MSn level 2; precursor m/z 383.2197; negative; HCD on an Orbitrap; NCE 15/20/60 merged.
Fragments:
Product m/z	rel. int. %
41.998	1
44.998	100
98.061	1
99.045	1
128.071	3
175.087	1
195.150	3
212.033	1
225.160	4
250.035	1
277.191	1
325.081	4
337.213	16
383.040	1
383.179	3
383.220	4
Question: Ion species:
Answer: [M+HCOO]-
Question: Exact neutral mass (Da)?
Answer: 338.2206
Question: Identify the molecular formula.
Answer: C18H30N2O4
Question: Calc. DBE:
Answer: 5
Question: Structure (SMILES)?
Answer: CC1(CNC(=O)C2CCCOC2)CCN(C(=O)C2CCCOC2)C1
